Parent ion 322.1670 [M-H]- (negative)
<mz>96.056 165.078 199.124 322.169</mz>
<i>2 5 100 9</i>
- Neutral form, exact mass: 323.1746
- What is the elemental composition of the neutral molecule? C18H21N5O
- Major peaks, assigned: 199.124 C13H15N2-, 165.078 C7H9N4O-
- Functional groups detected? urea, benzene ring, piperidine, pyrazole
- What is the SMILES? CC1=Nc2ccccc2C12CCN(C(=O)Nc1cnn(C)c1)CC2
- Instrument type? Orbitrap ID-X
- Energy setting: 20% (normalized)
